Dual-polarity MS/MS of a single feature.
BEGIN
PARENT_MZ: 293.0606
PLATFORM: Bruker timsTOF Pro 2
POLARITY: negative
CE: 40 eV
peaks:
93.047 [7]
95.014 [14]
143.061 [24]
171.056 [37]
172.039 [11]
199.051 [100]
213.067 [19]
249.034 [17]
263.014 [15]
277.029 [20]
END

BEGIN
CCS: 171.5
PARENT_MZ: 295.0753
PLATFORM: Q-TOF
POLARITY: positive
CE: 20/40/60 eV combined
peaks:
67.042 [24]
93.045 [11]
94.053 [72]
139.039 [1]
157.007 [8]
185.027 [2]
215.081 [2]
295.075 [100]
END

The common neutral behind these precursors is 294.0679 from 293.0606 as [M-H]-, 294.0680 from 295.0753 as [M+H]+.
1. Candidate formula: C13H14N2O4S
2. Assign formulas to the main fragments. from the [M-H]- precursor, 277.029 C12H9N2O4S-, 263.014 C11H7N2O4S-, 249.034 C11H9N2O3S-, 93.047 C5H5N2-
3. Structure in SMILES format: COc1ccc(S(=O)(=O)Nc2cccnc2)cc1OC
